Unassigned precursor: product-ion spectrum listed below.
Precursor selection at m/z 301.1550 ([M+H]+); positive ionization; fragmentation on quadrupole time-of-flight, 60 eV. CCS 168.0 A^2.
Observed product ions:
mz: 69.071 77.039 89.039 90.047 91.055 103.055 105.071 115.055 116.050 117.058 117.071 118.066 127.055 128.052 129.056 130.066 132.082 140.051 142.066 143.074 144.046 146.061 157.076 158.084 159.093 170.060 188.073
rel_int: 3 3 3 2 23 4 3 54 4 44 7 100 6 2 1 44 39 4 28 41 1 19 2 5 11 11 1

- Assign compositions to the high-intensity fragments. 146.061 C9H8NO+; 143.074 C10H9N+; 142.066 C10H8N+; 132.082 C9H10N+; 130.066 C9H8N+; 118.066 C8H8N+; 117.058 C8H7N+; 115.055 C9H7+
- Give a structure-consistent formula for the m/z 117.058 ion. C8H7N+
- What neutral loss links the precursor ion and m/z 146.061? C8H13NO2
- What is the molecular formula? C17H20N2O3
- Any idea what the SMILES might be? O=C(O)C(Cc1c[nH]c2ccccc12)NC(=O)C1CCCC1
